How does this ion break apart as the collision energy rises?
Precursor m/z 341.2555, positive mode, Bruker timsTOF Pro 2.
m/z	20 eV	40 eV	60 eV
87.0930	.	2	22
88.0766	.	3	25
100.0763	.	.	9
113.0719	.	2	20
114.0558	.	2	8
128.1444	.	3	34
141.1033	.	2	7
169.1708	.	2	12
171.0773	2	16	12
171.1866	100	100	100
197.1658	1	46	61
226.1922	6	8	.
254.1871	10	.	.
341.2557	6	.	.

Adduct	[M+H]+
Formula	C17H32N4O3
Smiles	CC(C)(C)CCN1CCN(C(=O)NCC(=O)N2CCOCC2)CC1
